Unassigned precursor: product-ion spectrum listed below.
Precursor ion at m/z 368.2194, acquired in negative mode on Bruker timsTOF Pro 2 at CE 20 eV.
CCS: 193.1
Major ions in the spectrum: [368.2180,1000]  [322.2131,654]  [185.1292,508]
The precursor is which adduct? [M+HCOO]-
From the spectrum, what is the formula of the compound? C17H29N3O3
In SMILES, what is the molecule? O=C(NC1CC(C)(C)OC1(C)C)NC12CCCCC1NC(=O)C2
Proper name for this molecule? rac-1-[(3aR,7aS)-2-oxo-octahydro-1H-indol-3a-yl]-3-(2,2,5,5-tetramethyloxolan-3-yl)urea
